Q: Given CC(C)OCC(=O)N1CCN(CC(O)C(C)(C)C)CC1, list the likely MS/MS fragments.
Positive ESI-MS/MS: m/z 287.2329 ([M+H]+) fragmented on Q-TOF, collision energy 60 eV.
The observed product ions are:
99.0925 = 999 [C5H11N2+]
128.0711 = 861 [C6H10NO2+]
70.0661 = 774 [C4H8N+]
102.0556 = 515 [C4H8NO2+]
98.0844 = 420 [C5H10N2+]
82.0659 = 345 [C5H8N+]
84.0687 = 339 [C4H8N2+]
113.1081 = 253 [C6H13N2+]
97.0769 = 222 [C5H9N2+]
83.0615 = 184 [C4H7N2+]
157.0980 = 154 [C7H13N2O2+]
87.0925 = 133 [C4H11N2+]
68.0506 = 99 [C4H6N+]
84.0814 = 95 [C5H10N+]
72.0817 = 77 [C4H10N+]
72.0452 = 77 [C3H6NO+]
101.1075 = 73 [C5H13N2+]
100.0768 = 72 [C5H10NO+]
111.0928 = 68 [C6H11N2+]
96.0813 = 59 [C6H10N+]
CCS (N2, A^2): 177.0
